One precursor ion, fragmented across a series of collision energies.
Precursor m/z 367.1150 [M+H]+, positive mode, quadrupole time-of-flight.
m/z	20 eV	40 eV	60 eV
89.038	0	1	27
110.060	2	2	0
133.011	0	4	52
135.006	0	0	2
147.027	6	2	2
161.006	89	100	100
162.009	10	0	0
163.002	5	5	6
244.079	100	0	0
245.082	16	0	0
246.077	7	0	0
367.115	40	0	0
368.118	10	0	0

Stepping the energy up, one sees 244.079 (C14H14NOS+) lose its lead to 161.006 (C9H5OS+).
FRAGMENTS	244.079 C14H14NOS+, 161.006 C9H5OS+, 133.011 C8H5S+
FORMULA	C17H22N2O3S2
SMILES	CCN(C1CCN(C(=O)c2cc3ccccc3s2)CC1)S(C)(=O)=O
